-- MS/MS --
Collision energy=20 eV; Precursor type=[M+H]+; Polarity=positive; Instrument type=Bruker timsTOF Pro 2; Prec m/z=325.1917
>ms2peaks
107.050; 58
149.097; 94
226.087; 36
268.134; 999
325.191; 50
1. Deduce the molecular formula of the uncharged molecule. C20H24N2O2
2. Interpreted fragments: 268.134 C17H18NO2+; 226.087 C14H12NO2+; 149.097 C10H13O+; 107.050 C7H7O+
3. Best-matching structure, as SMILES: c1cccc(OC(C)C)c1CNc1ccc(C(=O)NC2CC2)cc1
